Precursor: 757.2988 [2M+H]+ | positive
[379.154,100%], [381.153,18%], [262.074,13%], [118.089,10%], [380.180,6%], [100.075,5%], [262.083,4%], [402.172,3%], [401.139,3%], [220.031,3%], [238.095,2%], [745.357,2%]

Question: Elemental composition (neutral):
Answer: C18H23ClN4O3
Question: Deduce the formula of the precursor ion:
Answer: C36H47Cl2N8O6+
Question: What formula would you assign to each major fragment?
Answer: 379.154 C18H24ClN4O3+, 262.074 C13H13ClN3O+, 100.075 C5H10NO+
Question: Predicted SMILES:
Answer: CC(C)c1c(NC(=O)N2CC(O)CC2CO)cnn1-c1ccccc1Cl
Question: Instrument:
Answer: Bruker timsTOF Pro 2
Question: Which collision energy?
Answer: 20/40/60 eV combined
Question: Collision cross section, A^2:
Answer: 270.2
